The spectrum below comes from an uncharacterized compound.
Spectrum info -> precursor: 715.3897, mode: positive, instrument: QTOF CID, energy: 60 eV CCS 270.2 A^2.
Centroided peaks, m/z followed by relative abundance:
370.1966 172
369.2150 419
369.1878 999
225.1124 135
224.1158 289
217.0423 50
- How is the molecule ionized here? [2M+Na]+
- What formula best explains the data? C18H26N4O3
- Output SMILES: COCCC(CO)NC(=O)Nc1cc(-c2ccccc2)nn1C(C)C
- What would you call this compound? 3-(1-hydroxy-4-methoxybutan-2-yl)-1-[3-phenyl-1-(propan-2-yl)-1H-pyrazol-5-yl]urea
